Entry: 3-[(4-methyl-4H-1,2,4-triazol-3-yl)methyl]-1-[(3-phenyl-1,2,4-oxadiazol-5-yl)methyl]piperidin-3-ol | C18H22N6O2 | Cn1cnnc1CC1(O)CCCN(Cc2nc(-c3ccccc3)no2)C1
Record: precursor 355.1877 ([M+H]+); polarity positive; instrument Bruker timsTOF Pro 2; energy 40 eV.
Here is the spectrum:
peakList = [
    (84.081, 3),
    (94.066, 11),
    (98.072, 40),
    (108.081, 8),
    (109.088, 4),
    (110.072, 11),
    (112.076, 100),
    (131.061, 8),
    (148.087, 11),
    (162.103, 7),
    (166.098, 28),
    (178.098, 15),
    (191.130, 67),
    (209.140, 33),
    (226.134, 2),
    (254.129, 13)
]
CCS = 181.4
